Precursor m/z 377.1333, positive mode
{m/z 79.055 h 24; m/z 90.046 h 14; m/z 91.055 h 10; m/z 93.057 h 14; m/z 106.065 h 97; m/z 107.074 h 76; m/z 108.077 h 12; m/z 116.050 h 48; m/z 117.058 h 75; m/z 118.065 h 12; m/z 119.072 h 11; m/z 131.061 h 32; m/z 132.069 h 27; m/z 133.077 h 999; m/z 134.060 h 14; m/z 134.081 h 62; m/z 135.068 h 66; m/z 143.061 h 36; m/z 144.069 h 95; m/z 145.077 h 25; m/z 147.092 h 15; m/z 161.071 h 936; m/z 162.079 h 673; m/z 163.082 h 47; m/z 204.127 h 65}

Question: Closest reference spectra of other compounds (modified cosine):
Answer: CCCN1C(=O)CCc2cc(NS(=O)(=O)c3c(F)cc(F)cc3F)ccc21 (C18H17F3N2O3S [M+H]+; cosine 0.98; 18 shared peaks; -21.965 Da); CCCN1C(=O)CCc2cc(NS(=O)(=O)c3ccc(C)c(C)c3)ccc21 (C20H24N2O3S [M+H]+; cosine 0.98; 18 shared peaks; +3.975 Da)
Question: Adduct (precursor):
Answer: [M+H]+
Question: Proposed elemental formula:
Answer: C19H21FN2O3S
Question: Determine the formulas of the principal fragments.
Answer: 162.079 C9H10N2O+, 161.071 C9H9N2O+, 144.069 C9H8N2+, 133.077 C8H9N2+, 106.065 C7H8N+
Question: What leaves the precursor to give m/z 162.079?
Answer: C10H12FO2S
Question: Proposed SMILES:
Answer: CCCN1C(=O)CCc2cc(NS(=O)(=O)c3c(C)cccc3F)ccc21
Question: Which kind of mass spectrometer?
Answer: Bruker timsTOF Pro 2
Question: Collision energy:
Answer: 60 eV
Question: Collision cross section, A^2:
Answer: 193.0
